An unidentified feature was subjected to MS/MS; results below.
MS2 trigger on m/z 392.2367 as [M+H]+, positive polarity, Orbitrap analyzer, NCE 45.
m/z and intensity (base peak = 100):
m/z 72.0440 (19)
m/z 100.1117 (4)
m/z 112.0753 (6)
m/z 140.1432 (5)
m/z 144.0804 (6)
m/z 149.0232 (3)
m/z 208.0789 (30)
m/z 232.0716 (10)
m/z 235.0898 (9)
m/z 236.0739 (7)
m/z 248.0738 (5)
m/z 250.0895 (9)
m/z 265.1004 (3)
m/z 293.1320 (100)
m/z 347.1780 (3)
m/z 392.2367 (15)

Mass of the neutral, [M+H]+ basis: 392.2367 - 1.0073 = 391.2294 Da
Taking C21H33N3O2S from the 22 candidates at 5 ppm (+0.2 ppm error, RDBE 7).
Fragment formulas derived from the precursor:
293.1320 C15H21N2O2S+, loss of C6H13N
250.0895 C13H16NO2S+, loss of C8H18N2
236.0739 C12H14NO2S+, loss of C9H20N2
235.0898 C12H15N2OS+, loss of C9H19NO
208.0789 C11H14NOS+, loss of C10H20N2O
112.0753 C6H10NO+, loss of C15H24N2OS
72.0440 C3H6NO+, loss of C18H28N2OS
Matched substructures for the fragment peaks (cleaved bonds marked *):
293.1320 *CCCNC(=O)C1CCc2sc(C(=O)N(C)C)cc2C1
250.0895 *CCCNC(=O)C1CCc2sc(C(*)=O)cc2C1
236.0739 *C(=O)C1CCc2sc(C(=O)N(C)C)cc2C1
208.0789 *C1CCc2sc(C(=O)N(C)C)cc2C1
It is N2,N2-DIMETHYL-N5-[3-(4-METHYLPIPERIDIN-1-YL)PROPYL]-4,5,6,7-TETRAHYDRO-1-BENZOTHIOPHENE-2,5-DICARBOXAMIDE, C21H33N3O2S; SMILES string CC1CCN(CCCNC(=O)C2CCc3sc(C(=O)N(C)C)cc3C2)CC1.
